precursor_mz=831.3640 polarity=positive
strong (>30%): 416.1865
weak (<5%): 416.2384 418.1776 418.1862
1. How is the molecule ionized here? [2M+H]+
2. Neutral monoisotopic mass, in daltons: 415.1775
3. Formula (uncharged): C21H26ClN5O2
4. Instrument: Bruker timsTOF Pro 2
5. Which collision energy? 20 eV
6. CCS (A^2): 283.4
